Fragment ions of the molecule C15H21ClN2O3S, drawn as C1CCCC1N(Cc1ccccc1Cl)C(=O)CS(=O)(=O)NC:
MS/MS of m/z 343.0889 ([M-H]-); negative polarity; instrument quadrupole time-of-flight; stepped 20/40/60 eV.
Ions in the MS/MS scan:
#m/z	RelativeIntensity %	Ion
63.9628	11	O2S-
64.9711	16	HO2S-
76.9705	5	CHO2S-
78.9864	2	CH3O2S-
86.0255	32
93.9977	100	CH4NO2S-
108.0122	5	C2H6NO2S-
133.9921	33	C3H4NO3S-
265.1103	10
265.1166	2
343.0896	74	C15H20ClN2O3S-
CCS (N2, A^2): 177.3
